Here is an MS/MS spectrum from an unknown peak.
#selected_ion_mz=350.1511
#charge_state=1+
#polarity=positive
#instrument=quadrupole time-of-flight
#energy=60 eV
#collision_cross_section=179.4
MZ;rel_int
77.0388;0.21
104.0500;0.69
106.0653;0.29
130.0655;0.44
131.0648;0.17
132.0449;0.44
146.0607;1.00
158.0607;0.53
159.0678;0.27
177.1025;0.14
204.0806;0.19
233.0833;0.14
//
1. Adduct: [M+H]+
2. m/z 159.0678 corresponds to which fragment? C10H9NO+
3. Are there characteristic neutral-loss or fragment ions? 77.0388 = phenyl
4. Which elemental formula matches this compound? C20H19N3O3
5. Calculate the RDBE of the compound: 13
6. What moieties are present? amide, benzene ring, pyridine
7. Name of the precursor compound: N-ethyl-3-[2-(4-oxo-1,4-dihydroquinolin-1-yl)acetamido]benzamide
8. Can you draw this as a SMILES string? CCNC(=O)c1cccc(NC(=O)Cn2ccc(=O)c3ccccc32)c1
